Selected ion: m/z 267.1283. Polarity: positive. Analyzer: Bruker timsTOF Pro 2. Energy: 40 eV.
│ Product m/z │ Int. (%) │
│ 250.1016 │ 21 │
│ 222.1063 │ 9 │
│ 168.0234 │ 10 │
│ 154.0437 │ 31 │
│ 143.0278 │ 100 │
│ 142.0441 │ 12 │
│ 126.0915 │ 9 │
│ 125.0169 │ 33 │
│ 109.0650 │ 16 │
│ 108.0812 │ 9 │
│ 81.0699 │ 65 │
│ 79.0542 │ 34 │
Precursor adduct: [M+H]+
State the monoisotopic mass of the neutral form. 266.1201
Assign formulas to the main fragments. 250.1016 C12H16N3OS+, 154.0437 C6H8N3S+, 125.0169 C5H5N2S+, 81.0699 C6H9+, 79.0542 C6H7+
Formula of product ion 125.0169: C5H5N2S+
What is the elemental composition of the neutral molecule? C12H18N4OS
Functional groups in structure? amide, aniline nitrogen, piperidine
Structure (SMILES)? CC1CCC(C(N)=O)CN1c1nnc(C2CC2)s1
